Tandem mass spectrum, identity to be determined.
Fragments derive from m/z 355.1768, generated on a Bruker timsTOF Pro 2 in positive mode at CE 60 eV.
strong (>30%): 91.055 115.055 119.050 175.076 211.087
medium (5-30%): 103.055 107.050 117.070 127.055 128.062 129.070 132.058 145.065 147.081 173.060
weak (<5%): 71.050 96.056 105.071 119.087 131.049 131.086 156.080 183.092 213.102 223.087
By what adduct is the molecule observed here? [M+H]+
Which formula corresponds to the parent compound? C19H22N4O3
Resolved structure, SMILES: O=C(Cn1cc(NC(=O)c2cccc(C3CCOC3)c2)cn1)NC1CC1
